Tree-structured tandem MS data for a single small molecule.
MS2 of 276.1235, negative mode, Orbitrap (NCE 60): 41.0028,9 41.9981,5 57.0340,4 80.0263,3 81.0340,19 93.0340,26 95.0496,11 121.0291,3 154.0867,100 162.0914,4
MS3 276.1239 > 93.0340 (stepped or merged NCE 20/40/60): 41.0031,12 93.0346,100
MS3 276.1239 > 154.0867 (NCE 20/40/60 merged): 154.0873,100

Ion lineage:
C15H18NO4- -(C9H13NO3)-> C6H5O-
C15H18NO4- -(C7H6O2)-> C8H12NO2-
adduct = [M-H]-
formula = C15H19NO4
smiles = Cc1ccc(CC(=O)N2CCC3(CC2)CC3C(=O)O)o1
